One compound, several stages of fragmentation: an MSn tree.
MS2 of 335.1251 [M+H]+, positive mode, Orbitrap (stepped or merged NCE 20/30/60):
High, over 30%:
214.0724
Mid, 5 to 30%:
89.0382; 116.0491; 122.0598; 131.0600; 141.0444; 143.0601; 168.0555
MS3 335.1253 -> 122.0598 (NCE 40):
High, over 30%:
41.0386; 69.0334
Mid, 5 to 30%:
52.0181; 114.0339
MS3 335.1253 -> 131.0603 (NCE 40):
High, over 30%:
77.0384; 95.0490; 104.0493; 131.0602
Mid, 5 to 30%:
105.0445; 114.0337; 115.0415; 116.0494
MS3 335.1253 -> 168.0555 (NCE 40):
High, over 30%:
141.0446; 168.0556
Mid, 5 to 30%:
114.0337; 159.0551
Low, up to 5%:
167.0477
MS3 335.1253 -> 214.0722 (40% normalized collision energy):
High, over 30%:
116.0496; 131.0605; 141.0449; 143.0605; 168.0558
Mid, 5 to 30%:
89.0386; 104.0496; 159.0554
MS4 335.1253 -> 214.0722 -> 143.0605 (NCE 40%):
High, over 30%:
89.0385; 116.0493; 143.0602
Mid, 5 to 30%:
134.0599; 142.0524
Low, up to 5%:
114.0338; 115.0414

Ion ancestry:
C17H15N6O2+ -(C10H7N5O)-> C7H8NO+
C17H15N6O2+ -(C7H7NO)-> C10H8N5O+
FORMULA: C17H14N6O2
SMILES: O=c1c2nnn(-c3ccccc3)c2ncn1Cc1cnoc1C1CC1
